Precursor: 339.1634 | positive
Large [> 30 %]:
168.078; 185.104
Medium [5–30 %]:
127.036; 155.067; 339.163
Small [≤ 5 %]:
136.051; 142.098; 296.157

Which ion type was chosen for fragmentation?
[M+H]+
Monoisotopic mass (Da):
338.1554
What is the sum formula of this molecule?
C16H20F2N4O2
Which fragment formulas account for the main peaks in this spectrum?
185.104 C7H13N4O2+; 168.078 C7H10N3O2+; 155.067 C9H9F2+; 127.036 C7H5F2+
Functional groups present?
methoxy, urea, benzene ring, pyrazole, aryl fluoride
Structure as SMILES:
CCC(NC(=O)Nc1ccn(CCOC)n1)c1cc(F)ccc1F
Instrument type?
Bruker timsTOF Pro 2
CE:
20 eV
Collision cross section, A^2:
180.1
